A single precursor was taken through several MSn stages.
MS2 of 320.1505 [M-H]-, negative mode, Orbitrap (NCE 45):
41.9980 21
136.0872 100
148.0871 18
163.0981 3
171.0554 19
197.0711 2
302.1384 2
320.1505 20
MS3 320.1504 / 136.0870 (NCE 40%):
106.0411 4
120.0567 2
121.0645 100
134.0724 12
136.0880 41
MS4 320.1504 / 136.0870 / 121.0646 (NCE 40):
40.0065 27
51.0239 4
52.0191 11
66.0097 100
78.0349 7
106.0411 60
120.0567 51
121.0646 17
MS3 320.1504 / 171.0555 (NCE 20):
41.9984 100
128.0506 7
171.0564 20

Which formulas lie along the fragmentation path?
C18H18N5O-, minus C11H8N2O gives C7H10N3-, minus CH3 gives C6H7N3-
C18H18N5O-, minus C8H11N3 gives C10H7N2O-
FORMULA	C18H19N5O
SMILES	Cc1nc(C2CCN(C(=O)c3ccc4ncccc4c3)CC2)n[nH]1
NAME	6-[4-(5-METHYL-4H-1,2,4-TRIAZOL-3-YL)PIPERIDINE-1-CARBONYL]QUINOLINE
